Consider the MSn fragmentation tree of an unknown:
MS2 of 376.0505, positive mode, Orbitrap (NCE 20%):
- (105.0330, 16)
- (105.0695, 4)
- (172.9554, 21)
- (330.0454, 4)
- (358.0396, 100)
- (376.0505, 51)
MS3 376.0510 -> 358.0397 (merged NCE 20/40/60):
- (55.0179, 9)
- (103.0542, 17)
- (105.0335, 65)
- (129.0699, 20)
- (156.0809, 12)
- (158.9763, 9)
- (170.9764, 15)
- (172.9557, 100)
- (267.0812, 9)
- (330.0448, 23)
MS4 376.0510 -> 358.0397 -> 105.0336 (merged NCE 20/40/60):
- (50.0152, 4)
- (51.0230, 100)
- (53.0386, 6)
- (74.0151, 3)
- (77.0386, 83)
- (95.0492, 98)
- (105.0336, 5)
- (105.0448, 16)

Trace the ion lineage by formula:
C19H16Cl2NO3+ -(H2O)-> C19H14Cl2NO2+
Question: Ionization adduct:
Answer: [M+H]+
Question: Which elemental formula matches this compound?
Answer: C19H15Cl2NO3
Question: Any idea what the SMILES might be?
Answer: n1c(CCCC(=O)O)oc(-c2ccccc2)c1-c1ccc(Cl)c(Cl)c1
